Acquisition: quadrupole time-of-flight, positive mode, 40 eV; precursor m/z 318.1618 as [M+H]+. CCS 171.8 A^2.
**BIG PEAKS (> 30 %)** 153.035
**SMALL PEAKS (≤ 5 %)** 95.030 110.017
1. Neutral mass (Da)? 317.1540
2. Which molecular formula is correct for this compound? C17H20FN3O2
3. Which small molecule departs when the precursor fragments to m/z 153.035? C9H15N3
4. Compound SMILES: COc1ccc(C(=O)N2CCCC(n3cc(C)cn3)C2)c(F)c1
